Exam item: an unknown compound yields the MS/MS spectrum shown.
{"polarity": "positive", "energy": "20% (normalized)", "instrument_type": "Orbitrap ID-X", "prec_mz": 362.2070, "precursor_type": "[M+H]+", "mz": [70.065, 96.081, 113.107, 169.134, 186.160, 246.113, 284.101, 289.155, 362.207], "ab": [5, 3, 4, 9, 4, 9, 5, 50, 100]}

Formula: C19H27N3O4
Smiles: N(C(=O)C(C)c1ccc2c(c1)OCO2)C1CCN(CC(=O)N(C)C)CC1
